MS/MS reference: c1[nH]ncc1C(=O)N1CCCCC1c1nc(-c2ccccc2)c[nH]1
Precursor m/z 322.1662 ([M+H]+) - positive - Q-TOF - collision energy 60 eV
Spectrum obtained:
medium (5 to 30%): 211.123 [C14H15N2+], 197.107 [C13H13N2+], 195.092 [C13H11N2+], 182.084 [C12H10N2+], 171.091 [C11H11N2+], 159.092 [C10H11N2+], 158.084 [C10H10N2+], 157.076 [C10H9N2+], 117.058 [C8H7N+], 103.054
tall (over 30%): 183.092 [C12H11N2+], 145.076 [C9H9N2+], 118.065 [C8H8N+], 95.024 [C4H3N2O+], 91.054, 84.081 [C5H10N+]
CCS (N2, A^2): 180.6
